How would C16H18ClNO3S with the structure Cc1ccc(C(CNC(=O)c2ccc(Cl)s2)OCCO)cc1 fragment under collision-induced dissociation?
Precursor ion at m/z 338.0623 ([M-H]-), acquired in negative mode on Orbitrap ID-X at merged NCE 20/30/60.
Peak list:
41.998	100
59.013	6
61.029	3
80.980	65
116.957	96
159.962	30
302.086	4
338.062	34
